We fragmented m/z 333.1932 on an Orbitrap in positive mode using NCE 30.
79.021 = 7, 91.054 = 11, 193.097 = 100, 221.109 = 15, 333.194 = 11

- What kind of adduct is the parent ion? [M+H]+
- What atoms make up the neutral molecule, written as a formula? C17H24N4O3
- Candidate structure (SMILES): O=C1CC2(CCN(C(=O)CCc3nnc(C4CCCC4)o3)C2)CN1
